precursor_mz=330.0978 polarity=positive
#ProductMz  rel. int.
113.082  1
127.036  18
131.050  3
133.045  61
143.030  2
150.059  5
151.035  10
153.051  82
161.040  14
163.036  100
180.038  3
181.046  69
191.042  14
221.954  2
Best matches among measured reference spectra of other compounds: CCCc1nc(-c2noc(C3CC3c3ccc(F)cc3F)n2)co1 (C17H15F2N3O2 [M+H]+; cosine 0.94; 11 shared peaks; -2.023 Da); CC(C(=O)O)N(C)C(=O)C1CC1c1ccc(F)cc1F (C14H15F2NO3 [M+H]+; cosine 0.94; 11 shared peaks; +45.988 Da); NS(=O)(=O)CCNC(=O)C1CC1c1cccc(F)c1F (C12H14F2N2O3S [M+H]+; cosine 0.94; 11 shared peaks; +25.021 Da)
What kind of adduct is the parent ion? [M+H]+
Formulas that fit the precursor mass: C15H15ClF3N3 (-0.4 ppm), C13H11F4N5O (+1.7 ppm), C15H17F2NO3S (+2.4 ppm), C8H18ClFN7O2P (-8.2 ppm); 65 CHNOPSFCl formulas within 10 ppm
Formula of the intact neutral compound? C15H17F2NO3S
Exercise: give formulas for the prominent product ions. 181.046 C10H7F2O+; 163.036 C10H5F2+; 153.051 C9H7F2+
Sum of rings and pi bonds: 7
Any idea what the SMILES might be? O=C(NC1CCCS(=O)(=O)C1)C1CC1c1cccc(F)c1F
MS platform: Bruker timsTOF Pro 2
Energy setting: 40 eV
Collision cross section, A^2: 174.4
